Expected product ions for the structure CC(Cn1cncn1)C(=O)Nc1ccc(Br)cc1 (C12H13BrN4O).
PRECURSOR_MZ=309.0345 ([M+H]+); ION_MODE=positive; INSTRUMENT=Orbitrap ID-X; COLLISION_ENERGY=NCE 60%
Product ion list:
69.0335:2[C4H5O+] 70.0399:6[C2H4N3+] 91.0417:4[C6H5N+] 132.0809:2[C9H10N+] 133.0523:4 146.0601:4[C9H8NO+] 169.9601:100[C6H5BrN+] 197.9551:20[C7H5BrNO+] 212.0072:3[C9H11BrN+] 240.0023:3[C10H11BrNO+]
